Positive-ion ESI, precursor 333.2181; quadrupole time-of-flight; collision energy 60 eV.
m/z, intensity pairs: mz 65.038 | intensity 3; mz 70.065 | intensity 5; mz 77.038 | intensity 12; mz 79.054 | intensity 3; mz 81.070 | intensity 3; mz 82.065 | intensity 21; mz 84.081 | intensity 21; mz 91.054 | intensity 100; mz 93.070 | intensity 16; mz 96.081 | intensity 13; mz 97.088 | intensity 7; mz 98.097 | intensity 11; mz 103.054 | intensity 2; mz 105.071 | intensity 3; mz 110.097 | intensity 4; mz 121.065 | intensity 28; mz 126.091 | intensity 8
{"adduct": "[M+H]+", "neutral_mass": "332.2100", "precursor_ion": "C19H29N2O3+", "fragments": "121.065 C8H9O+; 98.097 C6H12N+; 96.081 C6H10N+; 93.070 C7H9+; 91.054 C7H7+; 84.081 C5H10N+; 82.065 C5H8N+; 77.038 C6H5+", "diagnostic_ions": "84.081 = tetrahydropyridinium (piperidine type); 77.038 = phenyl", "formula": "C19H28N2O3", "rdbe": "7", "groups": "amide, benzene ring, piperidine", "smiles": "CCCC(=O)NCC1CCCN(C(=O)COc2cccc(C)c2)C1"}
